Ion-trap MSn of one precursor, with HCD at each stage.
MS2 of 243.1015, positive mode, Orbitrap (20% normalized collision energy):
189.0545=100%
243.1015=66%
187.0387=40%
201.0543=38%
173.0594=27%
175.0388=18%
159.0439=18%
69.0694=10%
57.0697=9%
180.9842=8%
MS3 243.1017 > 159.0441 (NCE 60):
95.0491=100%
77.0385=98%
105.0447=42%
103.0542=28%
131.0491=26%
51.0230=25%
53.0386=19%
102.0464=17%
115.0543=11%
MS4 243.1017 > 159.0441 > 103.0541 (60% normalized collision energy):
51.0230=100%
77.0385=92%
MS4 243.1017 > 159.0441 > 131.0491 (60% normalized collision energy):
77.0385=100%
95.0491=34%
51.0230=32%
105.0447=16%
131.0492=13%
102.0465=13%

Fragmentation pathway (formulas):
C15H15O3+ -(C5H8O)-> C10H7O2+ -(C2O2)-> C8H7+
C15H15O3+ -(C5H8O)-> C10H7O2+ -(CO)-> C9H7O+
Which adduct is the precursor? [M+H-2H2O]+. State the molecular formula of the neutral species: C15H18O5. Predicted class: Phenylpropanoids and polyketides / Coumarins and derivatives. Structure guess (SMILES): COc1ccc2ccc(=O)oc2c1CC(O)C(C)(C)O. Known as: Meranzin.
